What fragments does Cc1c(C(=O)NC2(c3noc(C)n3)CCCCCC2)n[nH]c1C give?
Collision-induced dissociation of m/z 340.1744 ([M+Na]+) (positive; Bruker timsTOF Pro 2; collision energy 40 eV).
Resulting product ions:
95.0851/0.04
112.1129/0.71
115.0548/0.07
123.0553/1.00
127.0550/0.12
128.0629/0.22
143.0861/0.41
145.0357/0.05
153.0714/0.08
160.0492/0.04
171.0802/0.36
256.1640/0.06
CCS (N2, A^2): 186.5
